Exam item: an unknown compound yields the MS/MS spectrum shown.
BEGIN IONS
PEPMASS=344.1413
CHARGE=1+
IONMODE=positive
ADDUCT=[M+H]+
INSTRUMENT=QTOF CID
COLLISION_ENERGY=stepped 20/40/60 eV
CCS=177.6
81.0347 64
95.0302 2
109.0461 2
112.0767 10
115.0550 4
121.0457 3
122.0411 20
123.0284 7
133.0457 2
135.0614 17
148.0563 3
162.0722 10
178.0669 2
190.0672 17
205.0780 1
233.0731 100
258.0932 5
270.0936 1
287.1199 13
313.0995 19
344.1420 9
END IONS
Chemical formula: C18H18FN3O3. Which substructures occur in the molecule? urea; benzene ring; furan; aryl fluoride. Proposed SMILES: CN(Cc1ccco1)C(=O)NCCc1coc(-c2ccc(F)cc2)n1.
